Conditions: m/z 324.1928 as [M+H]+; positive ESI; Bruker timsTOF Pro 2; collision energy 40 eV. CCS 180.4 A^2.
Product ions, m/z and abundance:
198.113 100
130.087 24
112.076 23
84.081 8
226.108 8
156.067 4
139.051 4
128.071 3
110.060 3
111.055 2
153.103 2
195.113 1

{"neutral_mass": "323.1845", "precursor_ion": "C16H26N3O4+", "fragments": "198.113 C10H16NO3+, 130.087 C6H12NO2+, 112.076 C6H10NO+", "diagnostic_ions": "84.081 = tetrahydropyridinium (piperidine type)", "formula": "C16H25N3O4", "rdbe": "6", "groups": "carboxylic acid; amide; piperidine", "smiles": "CC(C)(C)c1noc(CCCC(=O)N2CCC(C(=O)O)CC2)n1", "name": "1-[4-(3-tert-butyl-1,2,4-oxadiazol-5-yl)butanoyl]piperidine-4-carboxylic acid"}
